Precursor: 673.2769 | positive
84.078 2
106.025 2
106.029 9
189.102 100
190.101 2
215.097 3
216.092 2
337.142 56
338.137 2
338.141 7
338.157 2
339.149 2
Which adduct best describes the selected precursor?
[2M+H]+
What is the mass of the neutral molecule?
336.1335
Give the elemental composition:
C17H16N6O2
Elemental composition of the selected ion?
C34H33N12O4+
Calc. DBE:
13
Elucidated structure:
c1cnc(-c2noc(C3CCCCN3C(=O)c3cccnc3)n2)nc1
Which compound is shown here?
2-{5-[1-(pyridine-3-carbonyl)piperidin-2-yl]-1,2,4-oxadiazol-3-yl}pyrimidine
Which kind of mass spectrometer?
Bruker timsTOF Pro 2
Collision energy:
40 eV
CCS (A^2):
238.9
